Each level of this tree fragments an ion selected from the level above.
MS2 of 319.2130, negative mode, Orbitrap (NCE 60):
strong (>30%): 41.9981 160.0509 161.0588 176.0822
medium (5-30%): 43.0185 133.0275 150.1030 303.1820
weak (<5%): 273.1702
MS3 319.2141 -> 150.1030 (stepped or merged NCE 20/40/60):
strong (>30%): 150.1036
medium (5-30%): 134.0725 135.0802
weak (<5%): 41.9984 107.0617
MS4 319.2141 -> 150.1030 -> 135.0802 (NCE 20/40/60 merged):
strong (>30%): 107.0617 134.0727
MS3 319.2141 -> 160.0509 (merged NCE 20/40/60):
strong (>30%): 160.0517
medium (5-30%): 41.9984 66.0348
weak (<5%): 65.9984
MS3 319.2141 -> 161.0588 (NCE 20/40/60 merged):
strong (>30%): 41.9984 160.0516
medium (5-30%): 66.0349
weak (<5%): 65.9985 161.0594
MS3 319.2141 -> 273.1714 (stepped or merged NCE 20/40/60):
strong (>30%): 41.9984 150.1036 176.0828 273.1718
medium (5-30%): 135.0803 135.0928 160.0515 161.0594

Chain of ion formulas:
C17H27N4O2- -(C9H15NO2)-> C8H12N3- -(CH3)-> C7H9N3-
C17H27N4O2- -(C9H21NO)-> C8H6N3O-
C17H27N4O2- -(C9H20NO)-> C8H7N3O-
C17H27N4O2- -(C2H6O)-> C15H21N4O-
adduct	[M-H]-
formula	C17H28N4O2
name	N-(2-tert-butylpyrimidin-5-yl)-3-(ethoxymethyl)piperidine-1-carboxamide
smiles	C(C)OCC1CCCN(C(=O)Nc2cnc(C(C)(C)C)nc2)C1
